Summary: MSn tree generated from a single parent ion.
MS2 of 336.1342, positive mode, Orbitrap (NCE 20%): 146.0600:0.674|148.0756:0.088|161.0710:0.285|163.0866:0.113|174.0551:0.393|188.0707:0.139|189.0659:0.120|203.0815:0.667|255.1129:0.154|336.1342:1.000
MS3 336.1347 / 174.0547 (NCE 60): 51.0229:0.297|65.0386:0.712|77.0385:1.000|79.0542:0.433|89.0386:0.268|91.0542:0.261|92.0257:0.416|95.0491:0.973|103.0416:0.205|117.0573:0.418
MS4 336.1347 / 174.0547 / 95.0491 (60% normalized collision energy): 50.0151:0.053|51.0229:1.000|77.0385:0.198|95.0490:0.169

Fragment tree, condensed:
C19H18N3O3+, minus C9H10N2O gives C10H8NO2+, minus C4HNO gives C6H7O+
- How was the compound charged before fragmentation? [M+H]+
- Proposed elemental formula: C19H17N3O3
- Propose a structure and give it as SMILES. COc1ccccc1-c1cc(CNc2nc3cc(C)ccc3o2)on1
